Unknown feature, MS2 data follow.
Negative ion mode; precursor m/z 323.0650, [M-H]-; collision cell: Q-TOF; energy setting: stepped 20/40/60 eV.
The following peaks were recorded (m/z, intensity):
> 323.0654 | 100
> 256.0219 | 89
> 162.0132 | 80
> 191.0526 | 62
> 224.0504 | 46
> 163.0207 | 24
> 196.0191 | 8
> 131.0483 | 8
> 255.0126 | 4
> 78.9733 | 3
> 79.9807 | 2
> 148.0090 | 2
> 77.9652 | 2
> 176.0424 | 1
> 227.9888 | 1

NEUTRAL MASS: 324.0715
PRECURSOR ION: C13H15N4O2S2-
FRAGMENTS: 256.0219 C9H10N3O2S2-; 255.0126 C9H9N3O2S2-; 224.0504 C9H10N3O2S-; 196.0191 C7H6N3O2S-; 162.0132 C7H4N3S-
FORMULA: C13H16N4O2S2
RDBE: 8
GROUPS: nitrile; sulfonamide; thioether; benzene ring; imidazole
NAME: 2-[(3-cyanopropyl)sulfanyl]-1-ethyl-1H-1,3-benzodiazole-5-sulfonamide
SMILES: c1(S(N)(=O)=O)ccc2c(c1)nc(SCCCC#N)n2CC
